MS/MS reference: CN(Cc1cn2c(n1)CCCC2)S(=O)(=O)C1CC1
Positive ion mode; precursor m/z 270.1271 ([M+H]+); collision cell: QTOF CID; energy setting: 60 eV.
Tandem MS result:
high: 135.092. mid: 80.049 82.065 91.054 93.058 94.053 94.065 107.061 108.081 118.065 119.062 120.069.
